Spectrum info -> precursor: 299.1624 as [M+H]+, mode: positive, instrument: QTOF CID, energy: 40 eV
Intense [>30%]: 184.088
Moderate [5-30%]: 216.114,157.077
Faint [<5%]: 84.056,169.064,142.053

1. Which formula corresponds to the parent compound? C15H18N6O
2. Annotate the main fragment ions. 216.114 C12H14N3O+, 184.088 C11H10N3+, 157.077 C10H9N2+
3. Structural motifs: methoxy, nitrile, pyridine, pyrrolidine
4. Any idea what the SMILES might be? COC1CC(c2nncn2C)N(c2ccc(C)c(C#N)n2)C1
